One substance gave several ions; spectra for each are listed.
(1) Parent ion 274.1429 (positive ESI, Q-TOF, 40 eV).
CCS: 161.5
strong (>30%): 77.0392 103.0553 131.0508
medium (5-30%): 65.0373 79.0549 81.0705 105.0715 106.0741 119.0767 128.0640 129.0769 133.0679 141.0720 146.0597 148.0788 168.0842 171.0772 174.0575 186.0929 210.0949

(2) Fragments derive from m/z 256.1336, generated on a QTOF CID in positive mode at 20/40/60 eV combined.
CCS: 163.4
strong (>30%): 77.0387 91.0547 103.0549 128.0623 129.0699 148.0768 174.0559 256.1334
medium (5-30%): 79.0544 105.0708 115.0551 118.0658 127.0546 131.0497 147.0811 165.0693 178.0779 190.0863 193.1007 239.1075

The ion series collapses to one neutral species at 273.1356 from 274.1429 as [M+H]+; 273.1369 from 256.1336 as [M+H-H2O]+.
Formula: C16H19NO3
Fragments: from the [M+H-H2O]+ precursor, 174.0559 C10H8NO2+, 148.0768 C9H10NO+, 103.0549 C8H7+, 91.0547 C7H7+, 77.0387 C6H5+
Smiles: O=C(O)c1cccc(CCNC(=O)C2CC2C2CC2)c1
Name: 3-[2-({[1,1'-bi(cyclopropane)]-2-yl}formamido)ethyl]benzoic acid
